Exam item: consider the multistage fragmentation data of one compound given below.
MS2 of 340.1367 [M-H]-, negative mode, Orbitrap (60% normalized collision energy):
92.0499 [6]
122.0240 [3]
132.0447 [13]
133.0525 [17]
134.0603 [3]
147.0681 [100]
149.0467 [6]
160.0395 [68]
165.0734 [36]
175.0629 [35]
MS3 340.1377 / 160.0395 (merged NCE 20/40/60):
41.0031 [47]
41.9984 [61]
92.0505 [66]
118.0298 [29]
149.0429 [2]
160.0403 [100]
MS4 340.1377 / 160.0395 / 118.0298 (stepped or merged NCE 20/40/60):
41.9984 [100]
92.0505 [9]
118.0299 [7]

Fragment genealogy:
C20H22NO2S-, minus C11H16S gives C9H6NO2-, minus C2H2O gives C7H4NO-
FORMULA	C20H23NO2S
SMILES	CC(=O)Nc1ccc(C(=O)CSc2ccc(C(C)(C)C)cc2)cc1
